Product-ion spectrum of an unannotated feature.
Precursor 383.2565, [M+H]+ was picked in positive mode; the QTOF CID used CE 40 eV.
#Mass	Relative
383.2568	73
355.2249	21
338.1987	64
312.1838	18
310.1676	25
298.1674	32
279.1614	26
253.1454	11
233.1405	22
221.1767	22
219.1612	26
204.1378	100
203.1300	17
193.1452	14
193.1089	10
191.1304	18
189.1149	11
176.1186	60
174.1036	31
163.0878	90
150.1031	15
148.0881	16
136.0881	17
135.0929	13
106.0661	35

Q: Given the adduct [M+H]+, what is the neutral mass? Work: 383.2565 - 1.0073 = 382.2492 Da.
Accurate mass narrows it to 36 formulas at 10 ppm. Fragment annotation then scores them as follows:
C19H35N4O2P -1.4 ppm, 95%
C21H30N6O +2.9 ppm, 100%
C20H34N2O5 +6.4 ppm, 87%
Taking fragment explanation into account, C21H30N6O ranks highest (+2.9 ppm; RDBE 10).
Breaking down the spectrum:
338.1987 C19H24N5O+, loss of dimethylamine or ethylamine (C2H7N)
310.1676 C17H20N5O+, loss of C4H11N
298.1674 C16H20N5O+, loss of C5H11N
233.1405 C12H17N4O+, loss of C9H14N2
219.1612 C12H19N4+, loss of C9H12N2O
176.1186 C10H14N3+, loss of C11H17N3O
174.1036 C10H12N3+, loss of C11H19N3O
163.0878 C9H11N2O+, loss of C12H20N4
106.0661 C7H8N+, loss of C14H23N5O
Solution: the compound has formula C21H30N6O and SMILES Cc1ccc(CN(C)C(=O)c2nc(C)c(C)c(N3CCC(N(C)C)C3)n2)nc1.
Stereochemistry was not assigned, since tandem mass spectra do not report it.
